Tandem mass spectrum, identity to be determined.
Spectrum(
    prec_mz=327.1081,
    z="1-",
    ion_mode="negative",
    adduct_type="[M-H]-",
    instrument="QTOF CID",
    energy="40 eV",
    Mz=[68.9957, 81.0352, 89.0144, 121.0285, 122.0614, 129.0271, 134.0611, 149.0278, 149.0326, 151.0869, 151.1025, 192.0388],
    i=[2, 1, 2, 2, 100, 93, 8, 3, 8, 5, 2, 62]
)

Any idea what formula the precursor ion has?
C14H14F3N4O2-
Formula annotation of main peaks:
192.0388 C6H5F3N3O-; 151.0869 C8H11N2O-; 149.0326 C5H4F3N2-; 134.0611 C8H8NO-; 129.0271 C5H3F2N2-; 122.0614 C7H8NO-
Formula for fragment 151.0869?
C8H11N2O-
Q: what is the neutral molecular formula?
C14H15F3N4O2
Count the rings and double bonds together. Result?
8
2D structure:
Cc1cc(C)c(CNC(=O)Cn2ccc(C(F)(F)F)n2)c(=O)[nH]1
